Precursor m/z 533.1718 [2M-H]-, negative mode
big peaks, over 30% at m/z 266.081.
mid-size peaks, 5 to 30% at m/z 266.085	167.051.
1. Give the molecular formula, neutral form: C13H14FNO4
2. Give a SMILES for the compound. COc1ccc(C(=O)N(CC(=O)O)C2CC2)cc1F
3. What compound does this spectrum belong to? 2-[N-cyclopropyl-1-(3-fluoro-4-methoxyphenyl)formamido]acetic acid
4. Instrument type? Bruker timsTOF Pro 2
5. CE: 20 eV
6. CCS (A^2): 219.9
